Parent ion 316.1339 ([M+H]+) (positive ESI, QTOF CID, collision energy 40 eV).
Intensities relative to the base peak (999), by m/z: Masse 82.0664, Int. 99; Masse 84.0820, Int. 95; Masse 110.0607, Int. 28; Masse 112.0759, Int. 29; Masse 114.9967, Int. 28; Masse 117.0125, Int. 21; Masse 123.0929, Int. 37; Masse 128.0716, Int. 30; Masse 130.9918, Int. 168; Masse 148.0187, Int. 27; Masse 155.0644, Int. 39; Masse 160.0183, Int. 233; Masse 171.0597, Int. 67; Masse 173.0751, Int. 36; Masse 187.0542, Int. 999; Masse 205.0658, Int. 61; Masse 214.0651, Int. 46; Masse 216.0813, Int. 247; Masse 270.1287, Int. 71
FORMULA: C13H21N3O4S
SMILES: CC(C)Cn1cnc(S(=O)(=O)N2CCC(C(=O)O)CC2)c1
